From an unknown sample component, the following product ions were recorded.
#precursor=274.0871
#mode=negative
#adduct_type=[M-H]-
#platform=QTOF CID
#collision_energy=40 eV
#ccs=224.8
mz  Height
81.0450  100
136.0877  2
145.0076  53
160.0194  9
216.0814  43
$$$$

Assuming [M-H]-, what neutral mass results? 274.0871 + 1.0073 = 275.0944 Da.
formula_candidates=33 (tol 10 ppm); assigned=C10H17N3O4S; error=+1.5 ppm; rdbe=4
Major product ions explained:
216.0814 C8H14N3O2S-, loss of C2H2O2
160.0194 C4H6N3O2S-, loss of C6H10O2
145.0076 C4H5N2O2S-, loss of C6H11NO2
81.0450 C4H5N2-, loss of C6H11NO4S
Q: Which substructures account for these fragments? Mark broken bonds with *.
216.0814 *N(C(C)CC)S(=O)(=O)c1ccnn1C
160.0194 *N(*)S(=O)(=O)c1ccnn1C
145.0076 *S(=O)(=O)c1ccnn1C
81.0450 *c1ccnn1C
Verdict: CC(CC)N(CC(=O)O)S(=O)(=O)c1ccnn1C (formula C10H17N3O4S).
